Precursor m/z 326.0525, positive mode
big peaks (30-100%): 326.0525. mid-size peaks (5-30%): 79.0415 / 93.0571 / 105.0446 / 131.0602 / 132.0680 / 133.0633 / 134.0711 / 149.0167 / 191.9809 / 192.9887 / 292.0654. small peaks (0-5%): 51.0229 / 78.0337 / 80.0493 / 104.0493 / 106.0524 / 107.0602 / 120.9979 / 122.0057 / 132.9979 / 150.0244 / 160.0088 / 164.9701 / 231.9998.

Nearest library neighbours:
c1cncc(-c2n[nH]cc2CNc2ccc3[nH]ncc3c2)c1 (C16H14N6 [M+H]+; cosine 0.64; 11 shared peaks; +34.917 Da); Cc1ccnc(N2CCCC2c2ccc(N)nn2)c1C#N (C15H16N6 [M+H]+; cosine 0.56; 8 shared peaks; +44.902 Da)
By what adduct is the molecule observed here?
[M+H]+
Which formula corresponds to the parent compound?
C15H11N5S2
Which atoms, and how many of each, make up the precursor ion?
C15H12N5S2+
Precursor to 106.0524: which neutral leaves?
C9H6N3S2
Structural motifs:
benzene ring, pyridine, thiazole
Deduced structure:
Cc1ccncc1Nc1nc(-c2ccc3nsnc3c2)cs1
Instrument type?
Orbitrap ID-X, MSn scans merged into one pseudo-MS2
CE:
merged NCE 20/40/60
